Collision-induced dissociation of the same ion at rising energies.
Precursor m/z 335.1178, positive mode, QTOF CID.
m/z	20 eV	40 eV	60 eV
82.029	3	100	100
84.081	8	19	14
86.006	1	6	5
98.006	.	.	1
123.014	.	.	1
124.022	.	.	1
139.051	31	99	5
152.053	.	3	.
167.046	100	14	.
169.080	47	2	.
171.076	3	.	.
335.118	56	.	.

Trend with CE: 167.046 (C7H7N2O3+) dominant early, 82.029 (C4H4NO+) dominant late.
Ion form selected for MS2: [M+H]+. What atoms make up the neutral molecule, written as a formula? C15H18N4O3S. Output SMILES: Cn1c(=O)ccn(CC(=O)N2CCCCC2c2nccs2)c1=O.
